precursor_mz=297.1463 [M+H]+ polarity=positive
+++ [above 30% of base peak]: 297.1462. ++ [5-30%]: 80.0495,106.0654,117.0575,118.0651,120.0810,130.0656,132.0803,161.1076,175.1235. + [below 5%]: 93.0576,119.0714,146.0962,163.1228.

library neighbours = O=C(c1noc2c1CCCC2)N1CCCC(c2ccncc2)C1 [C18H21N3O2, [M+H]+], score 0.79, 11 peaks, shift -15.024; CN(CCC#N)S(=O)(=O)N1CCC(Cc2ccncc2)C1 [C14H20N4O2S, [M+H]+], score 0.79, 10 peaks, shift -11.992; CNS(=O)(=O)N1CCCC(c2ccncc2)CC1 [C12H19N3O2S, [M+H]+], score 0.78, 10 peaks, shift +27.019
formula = C15H16N6O
rdbe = 11
smiles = C(#N)c1ncn(CC(=O)N2CCC(c3ccncc3)CC2)n1
instrument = Bruker timsTOF Pro 2
collision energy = stepped 20/40/60 eV
ccs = 167.5
